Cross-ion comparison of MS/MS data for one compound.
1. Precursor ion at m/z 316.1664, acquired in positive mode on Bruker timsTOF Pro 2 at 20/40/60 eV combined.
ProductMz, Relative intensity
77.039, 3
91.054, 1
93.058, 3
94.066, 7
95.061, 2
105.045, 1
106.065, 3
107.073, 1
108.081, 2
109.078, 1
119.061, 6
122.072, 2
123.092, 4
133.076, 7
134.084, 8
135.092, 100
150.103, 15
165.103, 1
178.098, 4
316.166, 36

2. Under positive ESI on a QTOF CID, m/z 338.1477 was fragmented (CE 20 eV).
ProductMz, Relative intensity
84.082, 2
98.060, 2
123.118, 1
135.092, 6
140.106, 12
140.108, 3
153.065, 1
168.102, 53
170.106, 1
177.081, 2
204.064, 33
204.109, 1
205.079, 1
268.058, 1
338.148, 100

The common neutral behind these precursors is 315.1591 from 316.1664 as [M+H]+; 315.1585 from 338.1477 as [M+Na]+.
formula	C17H21N3O3
fragments	from the [M+H]+ precursor, 150.103 C8H12N3+, 135.092 C8H11N2+, 134.084 C8H10N2+, 133.076 C8H9N2+, 94.066 C6H8N+
smiles	O=C(COc1ccc(OC)cc1)NC1CCCc2c1cnn2C
